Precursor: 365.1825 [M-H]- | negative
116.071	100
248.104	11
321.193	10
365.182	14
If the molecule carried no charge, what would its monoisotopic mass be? 366.1903. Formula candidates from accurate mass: C12H27ClN8O3 (+0.9 ppm), C17H26N4O5 (-1.5 ppm), C12H27ClF4N6 (-6.6 ppm), C19H28FN2O2P (+6.9 ppm); 52 CHNOPSFCl formulas within 10 ppm. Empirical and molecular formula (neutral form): C17H26N4O5. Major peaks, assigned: 321.193 C16H25N4O3-, 248.104 C12H14N3O3-, 116.071 C5H10NO2-. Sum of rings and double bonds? 7. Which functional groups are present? carboxylic acid, amide, morpholine, pyrimidine. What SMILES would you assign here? CCCN(CC(=O)O)C(=O)CCc1c(C)nc(N2CCOCC2)[nH]c1=O. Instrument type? Bruker timsTOF Pro 2. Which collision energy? 20 eV. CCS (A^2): 193.5.
